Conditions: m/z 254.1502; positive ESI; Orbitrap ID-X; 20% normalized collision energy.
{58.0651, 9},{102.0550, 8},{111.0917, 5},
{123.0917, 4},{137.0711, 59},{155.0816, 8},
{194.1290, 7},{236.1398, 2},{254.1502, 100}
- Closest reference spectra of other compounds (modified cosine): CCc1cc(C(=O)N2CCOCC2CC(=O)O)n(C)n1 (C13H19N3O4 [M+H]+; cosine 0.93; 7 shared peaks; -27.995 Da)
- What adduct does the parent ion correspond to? [M+H]+
- Candidate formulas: C12H19N3O3 (+1.1 ppm), C10H21F2N3S (+2.0 ppm), C9H20FN3O4 (-3.4 ppm); 4 CHNOPSFCl formulas within 5 ppm
- Elemental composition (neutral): C12H19N3O3
- Groups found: carboxylic acid, amide, pyrazole
- Output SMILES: CCc1cc(C(=O)N(CC)CCC(=O)O)n(C)n1
